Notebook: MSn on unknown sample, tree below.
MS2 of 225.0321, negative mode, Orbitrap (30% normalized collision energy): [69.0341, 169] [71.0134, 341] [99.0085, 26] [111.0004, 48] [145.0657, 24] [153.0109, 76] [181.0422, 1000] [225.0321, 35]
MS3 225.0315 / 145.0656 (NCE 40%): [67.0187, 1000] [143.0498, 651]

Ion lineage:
C11H10ClO3-, minus CHClO2 gives C10H9O-
ADDUCT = [M-H]-
FORMULA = C11H11ClO3
SMILES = O=C(O)C1CC(O)(c2cccc(Cl)c2)C1
